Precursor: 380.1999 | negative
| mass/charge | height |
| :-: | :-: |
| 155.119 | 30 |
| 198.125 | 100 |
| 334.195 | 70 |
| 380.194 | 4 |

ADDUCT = [M+HCOO]-
FORMULA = C18H26FN3O2
SMILES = CC(Cc1ccccc1F)NC(=O)NCCNC(=O)C1CCCC1
INSTRUMENT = Bruker timsTOF Pro 2
COLLISION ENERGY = 20 eV
CCS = 193.0
